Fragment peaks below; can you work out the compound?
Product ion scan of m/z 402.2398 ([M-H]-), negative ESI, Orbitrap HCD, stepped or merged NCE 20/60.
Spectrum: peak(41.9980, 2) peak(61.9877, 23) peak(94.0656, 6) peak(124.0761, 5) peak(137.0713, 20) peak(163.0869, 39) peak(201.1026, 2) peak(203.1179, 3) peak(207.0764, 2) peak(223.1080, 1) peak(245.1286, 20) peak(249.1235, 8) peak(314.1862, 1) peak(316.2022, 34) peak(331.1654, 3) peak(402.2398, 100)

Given [M-H]-, one obtains M = 402.2398 + 1.0073 = 403.2471 Da.
5 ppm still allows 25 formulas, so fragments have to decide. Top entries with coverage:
C22H33N3O4 -0.1 ppm, 100%
C15H33N9O2S -1.8 ppm, 74%
C16H34N7O3P +2.5 ppm, 87%
C15H30FN9O3 +3.8 ppm, 85%
Top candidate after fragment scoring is C22H33N3O4 at -0.1 ppm with RDBE 8.
Assign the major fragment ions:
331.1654 C18H23N2O4-, loss of pyrrolidine (C4H9N)
316.2022 C18H26N3O2-, loss of C4H6O2
249.1235 C13H17N2O3-, loss of C9H15NO
245.1286 C14H17N2O2-, loss of C8H15NO2
163.0869 C9H11N2O-, loss of C13H21NO3
137.0713 C7H9N2O-, loss of C15H23NO3
124.0761 C7H10NO-, loss of C15H22N2O3
94.0656 C6H8N-, loss of C16H24N2O4
Bond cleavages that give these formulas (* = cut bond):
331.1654 *C(=O)CC1CCN(C(=O)c2[nH]c(C)c(C(=O)OC(C)C)c2C)CC1
316.2022 *c1c(C)[nH]c(C(=O)N2CCC(CC(=O)N3CCCC3)CC2)c1C
94.0656 *c1[nH]c(C)c(*)c1C
The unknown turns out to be PROPAN-2-YL 2,4-DIMETHYL-5-{4-[2-OXO-2-(PYRROLIDIN-1-YL)ETHYL]PIPERIDINE-1-CARBONYL}-1H-PYRROLE-3-CARBOXYLATE; its formula is C22H33N3O4 and its SMILES is Cc1[nH]c(C(=O)N2CCC(CC(=O)N3CCCC3)CC2)c(C)c1C(=O)OC(C)C.
